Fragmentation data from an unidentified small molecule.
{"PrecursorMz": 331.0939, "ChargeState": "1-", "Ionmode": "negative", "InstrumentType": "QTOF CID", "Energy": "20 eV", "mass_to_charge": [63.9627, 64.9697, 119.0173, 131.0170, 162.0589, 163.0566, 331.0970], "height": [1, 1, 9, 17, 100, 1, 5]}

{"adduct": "[M-H]-", "formula": "C14H18F2N2O3S", "smiles": "CN1CCS(=O)(=O)CC1CC(=O)NCc1cc(F)ccc1F"}
